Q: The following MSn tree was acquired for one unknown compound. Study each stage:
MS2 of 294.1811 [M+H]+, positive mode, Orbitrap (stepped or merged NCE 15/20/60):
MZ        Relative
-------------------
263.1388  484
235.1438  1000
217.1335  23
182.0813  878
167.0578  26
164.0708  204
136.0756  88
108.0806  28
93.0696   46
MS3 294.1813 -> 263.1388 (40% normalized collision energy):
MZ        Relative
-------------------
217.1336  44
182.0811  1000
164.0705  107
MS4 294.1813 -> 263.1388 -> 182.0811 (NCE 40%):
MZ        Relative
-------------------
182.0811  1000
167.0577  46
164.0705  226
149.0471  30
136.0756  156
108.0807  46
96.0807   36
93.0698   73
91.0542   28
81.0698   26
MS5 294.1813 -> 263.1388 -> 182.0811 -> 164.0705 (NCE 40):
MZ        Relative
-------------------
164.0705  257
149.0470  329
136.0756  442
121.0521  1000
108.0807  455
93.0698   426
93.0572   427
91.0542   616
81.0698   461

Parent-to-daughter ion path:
C15H24N3O3+ -(CH5N)-> C14H19N2O3+
formula	C15H23N3O3
smiles	CNC(=O)C(NC(=O)c1ccc(C(C)C)[nH]c1=O)C(C)C
